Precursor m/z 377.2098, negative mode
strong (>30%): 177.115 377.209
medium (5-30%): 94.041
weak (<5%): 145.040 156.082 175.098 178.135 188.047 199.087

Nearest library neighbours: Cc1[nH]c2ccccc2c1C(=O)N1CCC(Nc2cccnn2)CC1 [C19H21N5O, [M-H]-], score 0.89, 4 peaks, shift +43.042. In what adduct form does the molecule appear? [M-H]-. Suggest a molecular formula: C21H26N6O. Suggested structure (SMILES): Cc1cccc2[nH]cc(CCNC(=O)N3CCC(Nc4cccnn4)CC3)c12. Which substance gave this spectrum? N-[2-(4-methyl-1H-indol-3-yl)ethyl]-4-[(pyridazin-3-yl)amino]piperidine-1-carboxamide. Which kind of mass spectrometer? Bruker timsTOF Pro 2. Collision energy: stepped 20/40/60 eV. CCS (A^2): 202.6.
